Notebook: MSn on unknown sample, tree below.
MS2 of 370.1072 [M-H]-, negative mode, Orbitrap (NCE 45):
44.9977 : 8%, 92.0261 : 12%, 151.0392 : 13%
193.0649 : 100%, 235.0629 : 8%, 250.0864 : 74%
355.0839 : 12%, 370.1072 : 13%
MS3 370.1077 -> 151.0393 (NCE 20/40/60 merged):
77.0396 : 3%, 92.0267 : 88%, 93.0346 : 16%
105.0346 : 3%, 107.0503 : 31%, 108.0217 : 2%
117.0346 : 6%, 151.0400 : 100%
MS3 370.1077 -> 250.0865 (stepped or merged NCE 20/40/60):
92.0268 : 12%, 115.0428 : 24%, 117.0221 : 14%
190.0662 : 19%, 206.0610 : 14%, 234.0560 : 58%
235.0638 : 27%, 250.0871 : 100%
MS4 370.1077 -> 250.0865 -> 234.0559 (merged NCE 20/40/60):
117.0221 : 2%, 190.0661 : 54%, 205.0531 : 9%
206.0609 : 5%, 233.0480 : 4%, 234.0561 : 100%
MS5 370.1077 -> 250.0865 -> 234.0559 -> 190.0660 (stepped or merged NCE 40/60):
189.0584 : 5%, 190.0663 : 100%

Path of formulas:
C23H16NO4- -(C7H4O2)-> C16H12NO2- -(CH4)-> C15H8NO2- -(CO2)-> C14H8N-
Q: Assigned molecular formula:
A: C23H17NO4
Q: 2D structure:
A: COc1cccc(C(=O)Nc2oc3ccccc3c(=O)c2-c2ccccc2)c1
